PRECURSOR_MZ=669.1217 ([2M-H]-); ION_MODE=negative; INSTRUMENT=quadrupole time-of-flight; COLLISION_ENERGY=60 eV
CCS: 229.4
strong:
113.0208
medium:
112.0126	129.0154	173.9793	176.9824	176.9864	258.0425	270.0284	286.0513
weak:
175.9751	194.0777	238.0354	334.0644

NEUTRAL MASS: 335.0639
FORMULA: C13H15F2NO5S
FRAGMENTS: 176.9864 C5H5O5S-, 175.9751 C6H2F2O2S-, 113.0208 C6H3F2-
SMILES: COCC1(C(=O)O)CCCN1S(=O)(=O)c1cccc(F)c1F
